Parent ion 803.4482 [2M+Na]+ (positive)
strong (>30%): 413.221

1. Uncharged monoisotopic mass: 390.2307
2. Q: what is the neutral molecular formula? C25H30N2O2
3. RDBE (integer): 12
4. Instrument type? Bruker timsTOF Pro 2
5. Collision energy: 20 eV
6. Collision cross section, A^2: 289.0
